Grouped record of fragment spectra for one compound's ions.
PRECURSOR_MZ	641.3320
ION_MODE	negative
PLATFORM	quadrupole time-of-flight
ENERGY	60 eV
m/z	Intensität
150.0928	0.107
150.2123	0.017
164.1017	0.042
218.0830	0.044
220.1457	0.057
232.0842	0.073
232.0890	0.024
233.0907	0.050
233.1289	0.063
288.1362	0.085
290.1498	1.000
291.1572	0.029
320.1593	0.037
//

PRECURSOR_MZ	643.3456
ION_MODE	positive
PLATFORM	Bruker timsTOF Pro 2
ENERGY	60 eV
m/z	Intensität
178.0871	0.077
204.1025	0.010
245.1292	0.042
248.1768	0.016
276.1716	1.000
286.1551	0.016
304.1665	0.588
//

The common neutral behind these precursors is 321.1696 from 641.3320 as [2M-H]-; 321.1692 from 643.3456 as [2M+H]+.
Q: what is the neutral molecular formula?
C16H23N3O4
What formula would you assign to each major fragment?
from the [2M+H]+ precursor, 304.1665 C16H22N3O3+, 276.1716 C15H22N3O2+, 245.1292 C14H17N2O2+, 178.0871 C10H12NO2+
Structure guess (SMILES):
c1(C(=O)N2CCN(C)C(=O)C2CO)cc(O)nc(CC(C)C)c1
Identify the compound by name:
4-[2-hydroxy-6-(2-methylpropyl)pyridine-4-carbonyl]-3-(hydroxymethyl)-1-methylpiperazin-2-one
